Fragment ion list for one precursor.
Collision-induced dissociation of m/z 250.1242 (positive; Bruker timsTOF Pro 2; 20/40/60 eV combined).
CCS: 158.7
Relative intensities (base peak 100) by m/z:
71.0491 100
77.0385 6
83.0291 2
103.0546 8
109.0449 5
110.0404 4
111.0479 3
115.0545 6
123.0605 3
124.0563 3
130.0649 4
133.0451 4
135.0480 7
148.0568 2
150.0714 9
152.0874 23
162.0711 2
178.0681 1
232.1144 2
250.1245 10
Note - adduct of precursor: [M+H]+
Peak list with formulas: 152.0874 C9H11FN+, 150.0714 C9H9FN+, 135.0480 C8H6FN+, 115.0545 C9H7+, 109.0449 C7H6F+, 103.0546 C8H7+, 77.0385 C6H5+, 71.0491 C4H7O+
Peaks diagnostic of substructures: 109.0449 = fluorobenzyl, 77.0385 = phenyl
What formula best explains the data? C14H16FNO2
Total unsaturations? 7
Groups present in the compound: amide; benzene ring; aryl fluoride
Record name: (2S)-N-(4-cyclopropyl-3-fluorophenyl)oxolane-2-carboxamide
SMILES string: O=C(Nc1ccc(C2CC2)c(F)c1)C1CCCO1
